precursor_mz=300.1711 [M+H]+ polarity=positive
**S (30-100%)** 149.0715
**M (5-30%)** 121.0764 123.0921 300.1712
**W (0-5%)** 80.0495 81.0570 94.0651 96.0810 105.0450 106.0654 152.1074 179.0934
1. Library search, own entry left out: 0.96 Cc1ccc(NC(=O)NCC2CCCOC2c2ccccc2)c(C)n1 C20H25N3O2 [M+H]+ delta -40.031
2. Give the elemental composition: C17H21N3O2
3. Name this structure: 3-(2,6-dimethylpyridin-3-yl)-1-[(2S)-1-hydroxy-3-phenylpropan-2-yl]urea
4. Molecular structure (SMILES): Cc1ccc(NC(=O)NC(CO)Cc2ccccc2)c(C)n1
5. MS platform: Bruker timsTOF Pro 2
6. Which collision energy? stepped 20/40/60 eV
7. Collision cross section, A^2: 175.3
